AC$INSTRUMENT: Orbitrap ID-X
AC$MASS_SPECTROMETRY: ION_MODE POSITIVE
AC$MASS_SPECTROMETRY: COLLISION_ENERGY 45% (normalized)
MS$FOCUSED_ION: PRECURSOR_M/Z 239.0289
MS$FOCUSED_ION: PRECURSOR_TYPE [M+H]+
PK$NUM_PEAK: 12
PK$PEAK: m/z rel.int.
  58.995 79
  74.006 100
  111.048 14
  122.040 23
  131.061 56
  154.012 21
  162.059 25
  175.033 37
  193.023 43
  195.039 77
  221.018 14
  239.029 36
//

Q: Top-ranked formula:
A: C10H7FN2O2S
Q: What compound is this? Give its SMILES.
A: O=C(O)c1ccc(Nc2nccs2)cc1F
